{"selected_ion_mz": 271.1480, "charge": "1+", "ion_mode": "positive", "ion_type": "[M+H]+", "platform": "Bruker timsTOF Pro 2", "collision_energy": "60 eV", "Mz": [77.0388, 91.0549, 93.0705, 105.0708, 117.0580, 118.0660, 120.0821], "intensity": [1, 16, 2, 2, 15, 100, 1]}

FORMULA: C13H22N2O2S
SMILES: CC(C)N(C)Cc1ccccc1CNS(C)(=O)=O
